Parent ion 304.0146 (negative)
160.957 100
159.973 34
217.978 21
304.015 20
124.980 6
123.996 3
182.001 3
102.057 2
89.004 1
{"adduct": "[M-H]-", "neutral_mass": "305.0222", "candidate_formulas": "C14H4ClN7 (+0.7 ppm), C12H13Cl2NO4 (-0.9 ppm), C13H14Cl2FNS (+3.5 ppm); 67 CHNOPSFCl formulas within 10 ppm", "formula": "C12H13Cl2NO4", "precursor_ion": "C12H12Cl2NO4-", "fragments": "217.978 C8H6Cl2NO2-, 160.957 C6H3Cl2O-, 124.980 C6H2ClO-", "smiles": "CC(CC(=O)O)NC(=O)COc1ccc(Cl)cc1Cl", "name": "3-[2-(2,4-dichlorophenoxy)acetamido]butanoic acid", "instrument": "Bruker timsTOF Pro 2", "collision_energy": "20/40/60 eV combined", "ccs": "168.8"}
